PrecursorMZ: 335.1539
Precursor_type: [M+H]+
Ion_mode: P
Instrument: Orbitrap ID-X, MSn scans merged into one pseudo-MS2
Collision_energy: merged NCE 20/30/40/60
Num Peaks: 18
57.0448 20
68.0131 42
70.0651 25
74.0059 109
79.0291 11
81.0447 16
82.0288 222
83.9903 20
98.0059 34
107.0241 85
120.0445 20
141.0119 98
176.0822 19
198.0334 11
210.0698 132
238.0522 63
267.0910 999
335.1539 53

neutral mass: 334.1463
precursor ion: C16H23N4O2S+
fragments: 267.0910 C11H15N4O2S+; 238.0522 C9H10N4O2S+
formula: C16H22N4O2S
rdbe: 8
groups: thioether, pyrimidine
smiles: CCCc1nc(SC2CCCC2)c2c(=O)n(C)c(=O)n(C)c2n1
name: 5-(cyclopentylthio)-1,3-dimethyl-7-propylpyrimido[4,5-d]pyrimidine-2,4(1H,3H)-dione
